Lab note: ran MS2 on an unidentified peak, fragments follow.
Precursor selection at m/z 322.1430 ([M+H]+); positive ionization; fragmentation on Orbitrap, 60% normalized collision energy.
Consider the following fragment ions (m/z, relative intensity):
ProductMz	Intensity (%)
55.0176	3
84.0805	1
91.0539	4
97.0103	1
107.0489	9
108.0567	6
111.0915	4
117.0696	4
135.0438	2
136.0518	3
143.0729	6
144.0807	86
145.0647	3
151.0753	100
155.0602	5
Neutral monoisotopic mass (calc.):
321.1365
Identify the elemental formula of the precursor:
C20H20NO3+
Assign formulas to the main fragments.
151.0753 C9H11O2+; 144.0807 C10H10N+; 143.0729 C10H9N+; 117.0696 C9H9+; 108.0567 C7H8O+; 107.0489 C7H7O+; 91.0539 C7H7+
Anything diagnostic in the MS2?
107.0489 = hydroxybenzyl, 91.0539 = benzyl/tropylium
Empirical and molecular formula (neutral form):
C20H19NO3
Annotated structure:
COc1ccc(CC(=O)Nc2cccc3ccccc23)cc1OC
Identified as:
2-(3,4-dimethoxyphenyl)-N-naphthalen-1-ylacetamide
